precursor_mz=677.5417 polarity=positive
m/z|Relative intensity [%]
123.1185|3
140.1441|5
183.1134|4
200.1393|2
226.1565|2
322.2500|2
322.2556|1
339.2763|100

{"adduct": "[2M+H]+", "formula": "C18H34N4O2", "smiles": "CN(C)C(=O)N1CCC(C(=O)NC2CC(C)(C)NC(C)(C)C2)CC1", "name": "N1,N1-dimethyl-N4-(2,2,6,6-tetramethylpiperidin-4-yl)piperidine-1,4-dicarboxamide", "instrument": "Bruker timsTOF Pro 2", "collision_energy": "20/40/60 eV combined", "ccs": "263.7"}
